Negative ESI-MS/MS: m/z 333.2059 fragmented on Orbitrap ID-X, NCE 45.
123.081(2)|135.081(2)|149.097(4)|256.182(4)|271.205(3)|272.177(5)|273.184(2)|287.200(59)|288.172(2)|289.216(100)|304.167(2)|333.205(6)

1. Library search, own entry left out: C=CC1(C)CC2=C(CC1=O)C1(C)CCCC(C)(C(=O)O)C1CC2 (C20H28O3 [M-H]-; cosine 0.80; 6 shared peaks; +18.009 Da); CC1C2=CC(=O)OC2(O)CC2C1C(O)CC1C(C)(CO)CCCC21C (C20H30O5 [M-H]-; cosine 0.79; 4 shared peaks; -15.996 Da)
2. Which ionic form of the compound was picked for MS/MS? [M-H]-
3. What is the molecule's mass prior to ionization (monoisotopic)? 334.2144
4. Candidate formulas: C21H31FS (+0.4 ppm), C14H31N4O3P (-0.6 ppm), C15H31ClN4O2 (-1.1 ppm), C18H29F3O2 (+3.6 ppm), C20H30O4 (-3.7 ppm); 8 CHNOPSFCl formulas within 5 ppm
5. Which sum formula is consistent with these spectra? C20H30O4
6. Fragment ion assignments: 289.216 C19H29O2-, 287.200 C19H27O2-, 272.177 C18H24O2-, 256.182 C18H24O-, 149.097 C10H13O-
7. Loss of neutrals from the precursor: CO2 (carbon dioxide) to 289.216, CH2O2 (formic acid (or H2O + CO)) to 287.200
8. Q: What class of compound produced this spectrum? Organoheterocyclic compounds / Naphthofurans
9. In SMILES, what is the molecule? CC1C2=CC(=O)OC2(O)CC2C1CCC1C(C)(C)CCC(O)C21C
